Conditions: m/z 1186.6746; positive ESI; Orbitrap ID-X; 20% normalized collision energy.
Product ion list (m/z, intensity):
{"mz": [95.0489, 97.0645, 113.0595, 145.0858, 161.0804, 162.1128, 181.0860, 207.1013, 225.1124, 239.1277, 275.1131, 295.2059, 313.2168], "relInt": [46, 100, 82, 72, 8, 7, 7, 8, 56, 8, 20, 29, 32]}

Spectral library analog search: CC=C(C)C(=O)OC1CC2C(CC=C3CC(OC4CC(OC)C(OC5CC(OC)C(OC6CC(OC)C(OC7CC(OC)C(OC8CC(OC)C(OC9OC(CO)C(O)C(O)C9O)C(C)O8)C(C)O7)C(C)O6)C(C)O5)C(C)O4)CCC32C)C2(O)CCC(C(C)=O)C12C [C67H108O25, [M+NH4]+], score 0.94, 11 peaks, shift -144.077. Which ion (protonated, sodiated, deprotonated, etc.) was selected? [M+NH4]+. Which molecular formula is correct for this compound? C60H96O22. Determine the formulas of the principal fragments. 313.2168 C21H29O2+, 275.1131 C12H19O7+, 113.0595 C6H9O2+, 97.0645 C6H9O+, 95.0489 C6H7O+. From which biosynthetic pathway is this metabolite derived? Terpenoids > Steroids > Pregnane steroids. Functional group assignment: ester, ketone, alcohol, methoxy, glycoside, steroid-type tetracycle. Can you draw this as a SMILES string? CC=C(C)C(=O)OC1CC2C(CC=C3CC(OC4CC(OC)C(OC5CC(OC)C(OC6CC(OC)C(OC7CC(OC)C(OC8OC(CO)C(O)C(O)C8O)C(C)O7)C(C)O6)C(C)O5)C(C)O4)CCC32C)C2(O)CCC(C(C)=O)C12C. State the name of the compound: Hoodigoside I. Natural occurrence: Hoodia gordonii.
